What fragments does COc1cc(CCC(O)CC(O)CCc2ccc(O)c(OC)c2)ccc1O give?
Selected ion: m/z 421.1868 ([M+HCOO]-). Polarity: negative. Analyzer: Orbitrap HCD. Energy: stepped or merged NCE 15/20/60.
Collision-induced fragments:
strong (>30%): 375.1795
medium (5-30%): 135.0447 44.9977
weak (<5%): 121.0290 122.0368 109.0290
